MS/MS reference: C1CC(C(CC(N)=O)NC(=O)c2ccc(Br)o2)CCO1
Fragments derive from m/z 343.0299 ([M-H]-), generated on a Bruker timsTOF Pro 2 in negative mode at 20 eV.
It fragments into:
mz <- c(78.9191, 155.0816, 187.9354, 197.0935, 263.1025, 283.9920, 343.0312)
intensity <- c(5, 2, 27, 91, 2, 2, 100)
Ion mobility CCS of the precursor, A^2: 173.7
